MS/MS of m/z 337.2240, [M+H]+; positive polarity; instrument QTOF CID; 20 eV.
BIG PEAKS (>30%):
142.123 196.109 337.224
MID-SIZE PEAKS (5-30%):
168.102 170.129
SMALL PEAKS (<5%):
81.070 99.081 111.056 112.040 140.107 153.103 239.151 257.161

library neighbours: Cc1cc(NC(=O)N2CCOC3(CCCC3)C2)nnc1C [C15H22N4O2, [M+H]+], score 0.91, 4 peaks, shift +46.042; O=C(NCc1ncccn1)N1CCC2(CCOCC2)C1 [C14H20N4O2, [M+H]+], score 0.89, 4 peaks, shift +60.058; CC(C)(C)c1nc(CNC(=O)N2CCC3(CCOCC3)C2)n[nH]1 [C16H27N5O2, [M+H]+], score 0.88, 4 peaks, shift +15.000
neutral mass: 336.2161
formula: C17H28N4O3
smiles: CC(C)c1noc(CCCNC(=O)N2CCOC3(CCCC3)C2)n1
